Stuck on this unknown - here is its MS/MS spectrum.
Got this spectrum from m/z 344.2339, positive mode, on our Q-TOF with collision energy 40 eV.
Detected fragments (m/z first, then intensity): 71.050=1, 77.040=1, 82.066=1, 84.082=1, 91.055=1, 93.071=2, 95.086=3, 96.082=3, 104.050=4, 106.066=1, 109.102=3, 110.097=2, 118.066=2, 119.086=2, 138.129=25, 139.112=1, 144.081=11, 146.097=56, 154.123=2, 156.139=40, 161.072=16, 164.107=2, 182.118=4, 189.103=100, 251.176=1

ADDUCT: [M+H]+
FORMULA: C20H29N3O2
SMILES: O=C(NC1CCN(c2ccccc2)C1)N1CCC(C2CCCO2)CC1
